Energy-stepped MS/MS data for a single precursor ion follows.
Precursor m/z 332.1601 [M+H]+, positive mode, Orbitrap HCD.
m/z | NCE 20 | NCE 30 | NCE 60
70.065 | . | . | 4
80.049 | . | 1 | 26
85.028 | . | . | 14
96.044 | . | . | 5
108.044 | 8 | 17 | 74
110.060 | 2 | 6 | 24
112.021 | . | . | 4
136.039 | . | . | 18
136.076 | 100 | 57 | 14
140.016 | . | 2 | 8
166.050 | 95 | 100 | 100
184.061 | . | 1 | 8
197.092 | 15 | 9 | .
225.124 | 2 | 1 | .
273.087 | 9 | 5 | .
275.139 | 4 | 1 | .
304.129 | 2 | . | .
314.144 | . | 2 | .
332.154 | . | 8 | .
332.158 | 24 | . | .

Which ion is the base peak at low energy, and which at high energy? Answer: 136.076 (C8H10NO+) and 166.050 (C8H8NO3+), respectively.
formula: C17H21N3O4
smiles: CCOc1ncccc1CN(C)C(=O)c1ccc(OC)nc1OC
